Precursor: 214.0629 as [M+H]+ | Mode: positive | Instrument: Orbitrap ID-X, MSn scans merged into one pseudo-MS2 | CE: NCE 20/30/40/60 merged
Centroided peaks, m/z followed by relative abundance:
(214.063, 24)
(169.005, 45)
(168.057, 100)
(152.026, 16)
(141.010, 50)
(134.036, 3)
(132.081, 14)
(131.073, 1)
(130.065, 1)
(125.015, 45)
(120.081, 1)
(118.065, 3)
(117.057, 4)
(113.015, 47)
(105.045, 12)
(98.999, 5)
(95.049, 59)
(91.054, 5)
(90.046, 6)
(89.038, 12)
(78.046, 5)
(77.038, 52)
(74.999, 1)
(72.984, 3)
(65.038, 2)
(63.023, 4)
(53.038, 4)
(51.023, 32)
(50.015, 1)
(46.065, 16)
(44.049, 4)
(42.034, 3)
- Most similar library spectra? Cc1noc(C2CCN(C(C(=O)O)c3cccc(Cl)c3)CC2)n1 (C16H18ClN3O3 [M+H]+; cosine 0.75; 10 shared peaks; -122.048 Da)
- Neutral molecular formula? C10H12ClNO2
- Structural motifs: carboxylic acid; tertiary amine; benzene ring; aryl chloride
- Structure, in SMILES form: CN(C)C(C(=O)O)c1ccccc1Cl
